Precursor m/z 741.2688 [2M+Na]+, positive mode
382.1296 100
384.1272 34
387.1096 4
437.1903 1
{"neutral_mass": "359.1401", "formula": "C19H22ClN3O2", "instrument": "Bruker timsTOF Pro 2", "collision_energy": "20 eV", "ccs": "266.8"}
